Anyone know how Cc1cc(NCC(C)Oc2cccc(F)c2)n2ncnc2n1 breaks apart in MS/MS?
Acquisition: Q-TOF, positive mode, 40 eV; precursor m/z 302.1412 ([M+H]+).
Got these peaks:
108.044/7
108.056/3
109.051/23
113.041/4 [C6H6FO+]
122.059/35
125.040/10 [C7H6FO+]
135.067/7 [C6H7N4+]
149.070/100
163.098/5
190.109/22
